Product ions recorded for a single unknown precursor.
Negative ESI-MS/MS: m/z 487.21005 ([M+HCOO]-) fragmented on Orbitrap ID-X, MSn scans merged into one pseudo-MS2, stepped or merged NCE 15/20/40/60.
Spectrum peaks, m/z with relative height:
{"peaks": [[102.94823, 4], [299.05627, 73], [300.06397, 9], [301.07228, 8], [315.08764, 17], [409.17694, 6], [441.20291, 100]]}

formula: C25H26N6O2
smiles: C#Cc1cccc(Nc2ncnc3cc(OC)c(NC(=O)N4CC5CCN(C)C5C4)cc23)c1
name: Theliatinib
